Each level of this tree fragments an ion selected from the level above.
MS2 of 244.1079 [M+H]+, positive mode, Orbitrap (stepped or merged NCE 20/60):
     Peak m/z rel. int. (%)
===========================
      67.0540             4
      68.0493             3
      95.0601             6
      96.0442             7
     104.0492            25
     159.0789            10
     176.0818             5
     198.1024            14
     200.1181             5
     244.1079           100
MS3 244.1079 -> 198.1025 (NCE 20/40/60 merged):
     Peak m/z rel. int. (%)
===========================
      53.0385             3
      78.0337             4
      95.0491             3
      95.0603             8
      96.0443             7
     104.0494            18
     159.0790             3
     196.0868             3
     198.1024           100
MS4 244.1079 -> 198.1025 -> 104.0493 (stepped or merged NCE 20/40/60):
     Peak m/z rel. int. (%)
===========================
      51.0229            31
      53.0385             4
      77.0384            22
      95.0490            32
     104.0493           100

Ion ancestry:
C13H14N3O2+ -(CH2O2)-> C12H12N3+
Formula	C13H13N3O2
Smiles	O=C(O)C1CCc2nnc(-c3ccccc3)n2C1
Name	3-phenyl-5H,6H,7H,8H-[1,2,4]triazolo[4,3-a]pyridine-6-carboxylic acid
